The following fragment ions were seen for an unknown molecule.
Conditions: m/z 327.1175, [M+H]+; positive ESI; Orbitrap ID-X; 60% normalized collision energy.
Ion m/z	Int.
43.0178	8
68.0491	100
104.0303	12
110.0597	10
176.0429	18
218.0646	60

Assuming [M+H]+, subtracting the adduct gives 327.1175 - 1.0073 = 326.1102 Da for the neutral.
30 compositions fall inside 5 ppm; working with C13H13F3N6O (-0.2 ppm; RDBE 9).
Peak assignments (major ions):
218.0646 C7H7F3N5+, loss of C6H7NO
110.0597 C6H8NO+, loss of C7H6F3N5
68.0491 C4H6N+, loss of C9H8F3N5O
Annotation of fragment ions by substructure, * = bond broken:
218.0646 *N(C)c1cc(C(F)(F)F)nc2ncnn12
110.0597 *Cc1c(C)noc1C
Everything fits Cc1noc(C)c1CN(C)c1cc(C(F)(F)F)nc2ncnn12, a C13H13F3N6O molecule.
